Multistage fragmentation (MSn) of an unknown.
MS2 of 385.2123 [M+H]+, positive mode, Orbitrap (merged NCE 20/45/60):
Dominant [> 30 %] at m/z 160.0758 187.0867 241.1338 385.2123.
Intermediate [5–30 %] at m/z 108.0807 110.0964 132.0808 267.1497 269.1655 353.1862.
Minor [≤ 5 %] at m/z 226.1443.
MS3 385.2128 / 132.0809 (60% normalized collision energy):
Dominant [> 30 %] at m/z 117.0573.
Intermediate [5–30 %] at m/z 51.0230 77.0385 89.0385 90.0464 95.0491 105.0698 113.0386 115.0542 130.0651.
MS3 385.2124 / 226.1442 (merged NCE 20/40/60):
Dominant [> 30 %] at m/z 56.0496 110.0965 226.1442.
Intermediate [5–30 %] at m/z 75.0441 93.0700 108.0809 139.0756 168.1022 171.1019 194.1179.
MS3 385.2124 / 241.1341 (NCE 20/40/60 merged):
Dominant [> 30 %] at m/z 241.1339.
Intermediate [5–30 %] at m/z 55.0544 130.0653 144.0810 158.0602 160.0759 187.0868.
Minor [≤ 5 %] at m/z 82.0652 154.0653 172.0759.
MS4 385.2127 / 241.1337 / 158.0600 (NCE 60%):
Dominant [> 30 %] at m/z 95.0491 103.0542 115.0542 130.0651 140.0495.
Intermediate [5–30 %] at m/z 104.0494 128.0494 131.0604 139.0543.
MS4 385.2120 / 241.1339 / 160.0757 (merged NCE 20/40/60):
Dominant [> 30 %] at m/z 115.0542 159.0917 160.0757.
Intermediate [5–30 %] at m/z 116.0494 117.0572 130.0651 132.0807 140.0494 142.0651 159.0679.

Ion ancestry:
C22H29N2O4+, minus C13H19NO4 gives C9H10N+
C22H29N2O4+, minus C10H9NO gives C12H20NO3+
C22H29N2O4+, minus C7H12O3 gives C15H17N2O+, minus C5H9N gives C10H8NO+
C22H29N2O4+, minus C7H12O3 gives C15H17N2O+, minus C5H7N gives C10H10NO+
FORMULA	C22H28N2O4
SMILES	CCC1CN2CCC3(C(=O)Nc4ccccc43)C2CC1C(=COC)C(=O)OC
REPORTED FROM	Uncaria rhynchophylla, Uncaria tomentosa, Uncaria attenuata, Mitragyna speciosa and others
